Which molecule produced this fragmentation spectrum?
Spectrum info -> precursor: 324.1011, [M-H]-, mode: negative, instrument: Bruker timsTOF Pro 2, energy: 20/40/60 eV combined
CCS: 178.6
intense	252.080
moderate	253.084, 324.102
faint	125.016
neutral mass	325.1081
precursor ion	C16H19ClNO4-
fragments	252.080 C13H15ClNO2-, 125.016 C7H6Cl-
formula	C16H20ClNO4
rdbe	7
groups	carboxylic acid, amide, benzene ring, aryl chloride
smiles	Cc1c(Cl)cccc1C(=O)N(CCC(=O)O)CC1CCCO1
name	3-[1-(3-chloro-2-methylphenyl)-N-[(oxolan-2-yl)methyl]formamido]propanoic acid
